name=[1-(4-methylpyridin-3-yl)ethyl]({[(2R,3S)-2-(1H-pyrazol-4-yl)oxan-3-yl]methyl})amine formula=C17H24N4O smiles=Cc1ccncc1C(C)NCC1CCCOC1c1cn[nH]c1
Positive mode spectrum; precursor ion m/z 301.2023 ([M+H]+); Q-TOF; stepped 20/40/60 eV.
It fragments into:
91.0550 22 C7H7+
92.0503 75 C6H6N+
118.0657 59 C8H8N+
120.0813 999 C8H10N+
149.1080 211 C9H13N2+
153.1031 64 C8H13N2O+
272.1761 22 C16H22N3O+
301.2028 76 C17H25N4O+
